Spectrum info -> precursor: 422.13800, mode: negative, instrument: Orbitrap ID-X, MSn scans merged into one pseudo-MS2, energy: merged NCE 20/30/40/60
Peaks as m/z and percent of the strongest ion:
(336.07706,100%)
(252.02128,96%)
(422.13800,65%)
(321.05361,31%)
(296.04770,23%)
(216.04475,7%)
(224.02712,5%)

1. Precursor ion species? [M-H]-
2. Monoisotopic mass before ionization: 423.1462
3. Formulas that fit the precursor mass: C20H18FN7O3 (-0.6 ppm), C18H27ClFNO7 (-1.7 ppm), C22H22ClN5O2 (-2.2 ppm), C11H26FN5O9S (+4.1 ppm); 88 CHNOPSFCl formulas within 5 ppm
4. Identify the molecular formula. C22H22ClN5O2
5. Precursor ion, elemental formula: C22H21ClN5O2-
6. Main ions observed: 321.05361 C17H10ClN4O-, 296.04770 C17H11ClNO2-, 224.02712 C14H7ClN-
7. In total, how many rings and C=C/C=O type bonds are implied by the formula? 14
8. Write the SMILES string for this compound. CCNC(=O)CC1N=C(c2ccc(Cl)cc2)c2cc(OC)ccc2-n2c(C)nnc21
